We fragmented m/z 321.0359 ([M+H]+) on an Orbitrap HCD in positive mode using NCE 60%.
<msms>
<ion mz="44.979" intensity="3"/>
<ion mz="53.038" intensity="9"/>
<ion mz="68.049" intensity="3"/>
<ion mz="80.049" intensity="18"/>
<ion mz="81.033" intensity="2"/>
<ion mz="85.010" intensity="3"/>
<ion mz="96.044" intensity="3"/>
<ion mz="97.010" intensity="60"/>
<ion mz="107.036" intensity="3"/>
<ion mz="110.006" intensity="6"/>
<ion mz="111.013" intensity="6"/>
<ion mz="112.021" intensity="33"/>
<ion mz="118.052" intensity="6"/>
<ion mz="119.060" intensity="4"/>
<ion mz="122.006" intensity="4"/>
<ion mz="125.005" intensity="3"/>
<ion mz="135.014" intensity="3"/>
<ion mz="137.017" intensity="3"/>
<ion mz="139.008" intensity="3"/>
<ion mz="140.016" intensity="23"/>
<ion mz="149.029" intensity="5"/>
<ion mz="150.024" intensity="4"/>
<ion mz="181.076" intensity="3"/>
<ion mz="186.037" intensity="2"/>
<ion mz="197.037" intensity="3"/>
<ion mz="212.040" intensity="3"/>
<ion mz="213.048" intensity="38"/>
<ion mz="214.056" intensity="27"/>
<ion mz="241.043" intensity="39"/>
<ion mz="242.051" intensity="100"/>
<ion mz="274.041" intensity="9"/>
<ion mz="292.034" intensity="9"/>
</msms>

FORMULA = C14H12N2O3S2
RDBE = 10
GROUPS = sulfone, aniline nitrogen, benzene ring, furan, thiazole
SMILES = CS(=O)(=O)c1ccc(Nc2nc(-c3ccoc3)cs2)cc1
